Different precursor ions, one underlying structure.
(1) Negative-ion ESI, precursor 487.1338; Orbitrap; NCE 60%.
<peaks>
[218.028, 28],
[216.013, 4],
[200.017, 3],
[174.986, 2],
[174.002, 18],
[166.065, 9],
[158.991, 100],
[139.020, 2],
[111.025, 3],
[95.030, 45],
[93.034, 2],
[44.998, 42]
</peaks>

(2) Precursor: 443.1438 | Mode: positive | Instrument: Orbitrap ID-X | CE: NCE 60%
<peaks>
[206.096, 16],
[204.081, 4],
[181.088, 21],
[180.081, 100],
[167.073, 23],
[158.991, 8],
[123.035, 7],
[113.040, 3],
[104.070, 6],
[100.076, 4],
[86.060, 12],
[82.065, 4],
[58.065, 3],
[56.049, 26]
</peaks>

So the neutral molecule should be 442.1356 from 487.1338 as [M+HCOO]-, 442.1365 from 443.1438 as [M+H]+.
Empirical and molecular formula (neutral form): C23H23FN2O4S
Formula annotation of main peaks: from the [M+HCOO]- precursor, 218.028 C11H8NO2S-; 174.002 C9H4NOS-; 166.065 C12H8N-; 95.030 C6H4F-
Give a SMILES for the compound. O=S(=O)(c1ccc(F)cc1)N(CCO)CC(O)Cn1c2ccccc2c2ccccc21
